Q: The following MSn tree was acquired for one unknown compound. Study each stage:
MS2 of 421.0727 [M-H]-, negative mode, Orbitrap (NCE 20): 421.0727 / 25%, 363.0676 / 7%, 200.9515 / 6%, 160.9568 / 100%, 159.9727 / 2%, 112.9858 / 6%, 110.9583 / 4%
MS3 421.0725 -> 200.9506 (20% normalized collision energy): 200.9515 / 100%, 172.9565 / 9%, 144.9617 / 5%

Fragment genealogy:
C20H19Cl2N2O4- -(C12H16N2O2)-> C8H3Cl2O2-
Q: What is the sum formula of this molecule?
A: C20H20Cl2N2O4
Q: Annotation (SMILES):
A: CN1C(=O)C(C)(C)COc2cc(NC(=O)COc3ccc(Cl)cc3Cl)ccc21
